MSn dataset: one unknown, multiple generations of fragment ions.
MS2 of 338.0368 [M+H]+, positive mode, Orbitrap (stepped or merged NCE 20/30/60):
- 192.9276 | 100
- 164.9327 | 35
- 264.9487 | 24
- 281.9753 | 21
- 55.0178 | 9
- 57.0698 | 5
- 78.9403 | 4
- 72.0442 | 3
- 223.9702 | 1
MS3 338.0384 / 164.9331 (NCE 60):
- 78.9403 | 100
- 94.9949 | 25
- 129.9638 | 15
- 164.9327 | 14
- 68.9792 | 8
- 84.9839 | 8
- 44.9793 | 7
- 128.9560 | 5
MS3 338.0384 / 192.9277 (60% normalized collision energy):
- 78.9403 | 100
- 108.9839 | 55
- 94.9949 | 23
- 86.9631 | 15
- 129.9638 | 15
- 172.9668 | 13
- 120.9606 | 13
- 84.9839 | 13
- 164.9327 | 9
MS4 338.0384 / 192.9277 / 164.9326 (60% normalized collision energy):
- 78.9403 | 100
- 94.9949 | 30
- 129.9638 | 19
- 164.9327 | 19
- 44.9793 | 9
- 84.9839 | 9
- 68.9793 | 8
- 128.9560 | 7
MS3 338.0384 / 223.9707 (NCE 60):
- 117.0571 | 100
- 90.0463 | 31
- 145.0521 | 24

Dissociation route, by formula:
C13H18Cl2NO3S+, minus C8H15NO3 gives C5H3Cl2S+
C13H18Cl2NO3S+, minus C7H15NO2 gives C6H3Cl2OS+, minus CO gives C5H3Cl2S+
1. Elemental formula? C13H17Cl2NO3S
2. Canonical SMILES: CC(C)(C)NC(=O)CCS(=O)(=O)c1cc(Cl)ccc1Cl
